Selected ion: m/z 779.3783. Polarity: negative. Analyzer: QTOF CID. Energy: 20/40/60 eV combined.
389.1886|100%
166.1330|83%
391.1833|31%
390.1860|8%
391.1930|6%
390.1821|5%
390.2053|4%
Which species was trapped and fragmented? [2M-H]-. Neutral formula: C19H27ClN6O. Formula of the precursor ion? C38H53Cl2N12O2-. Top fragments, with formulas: 166.1330 C9H16N3-. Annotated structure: CC(C)CCc1cc(NC(=O)NC2CCN(c3ncccc3Cl)C2)n(C)n1.
